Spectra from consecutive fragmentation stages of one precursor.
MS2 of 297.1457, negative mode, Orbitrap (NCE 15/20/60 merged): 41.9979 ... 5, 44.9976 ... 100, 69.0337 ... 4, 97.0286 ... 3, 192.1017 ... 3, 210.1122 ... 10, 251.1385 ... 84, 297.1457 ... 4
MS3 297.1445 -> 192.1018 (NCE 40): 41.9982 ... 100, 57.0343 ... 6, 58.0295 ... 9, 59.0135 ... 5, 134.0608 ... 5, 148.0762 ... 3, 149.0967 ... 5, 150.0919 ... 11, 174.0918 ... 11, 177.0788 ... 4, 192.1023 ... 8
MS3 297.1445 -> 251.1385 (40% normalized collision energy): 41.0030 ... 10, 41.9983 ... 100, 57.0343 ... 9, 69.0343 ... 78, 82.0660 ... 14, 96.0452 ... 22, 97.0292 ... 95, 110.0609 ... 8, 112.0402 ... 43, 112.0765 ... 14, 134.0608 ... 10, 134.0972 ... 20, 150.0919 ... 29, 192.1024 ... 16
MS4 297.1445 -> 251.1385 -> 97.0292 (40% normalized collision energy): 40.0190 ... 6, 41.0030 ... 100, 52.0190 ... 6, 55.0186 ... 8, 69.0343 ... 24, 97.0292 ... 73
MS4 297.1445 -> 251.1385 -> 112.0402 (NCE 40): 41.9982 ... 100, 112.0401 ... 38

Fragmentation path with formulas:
C14H21N2O5- -(C3H7NO3)-> C11H14NO2-
C14H21N2O5- -(CH2O2)-> C13H19N2O3- -(C8H14N2O)-> C5H5O2-
C14H21N2O5- -(CH2O2)-> C13H19N2O3- -(C8H13NO)-> C5H6NO2-
What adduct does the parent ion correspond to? [M+HCOO]-
Molecular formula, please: C13H20N2O3
SMILES: Cc1noc(C)c1CC(=O)NC1(CO)CCCC1
